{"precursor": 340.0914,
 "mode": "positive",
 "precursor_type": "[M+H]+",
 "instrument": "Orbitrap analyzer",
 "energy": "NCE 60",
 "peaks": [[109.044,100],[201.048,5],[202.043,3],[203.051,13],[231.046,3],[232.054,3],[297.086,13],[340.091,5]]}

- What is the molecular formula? C18H14FN3OS
- Deduced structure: Cc1cc(C)c2c(n1)sc1c(=O)n(Cc3ccc(F)cc3)cnc12
